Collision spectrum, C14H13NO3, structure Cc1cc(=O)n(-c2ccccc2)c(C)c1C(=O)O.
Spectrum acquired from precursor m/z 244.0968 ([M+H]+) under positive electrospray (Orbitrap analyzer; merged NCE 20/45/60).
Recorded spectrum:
• 53.038 ... 3
• 77.038 ... 9
• 79.054 ... 8
• 95.049 ... 12
• 104.049 ... 4
• 108.044 ... 9
• 118.065 ... 5
• 168.065 ... 5
• 198.091 ... 9
• 200.107 ... 3
• 226.086 ... 8
• 244.097 ... 100
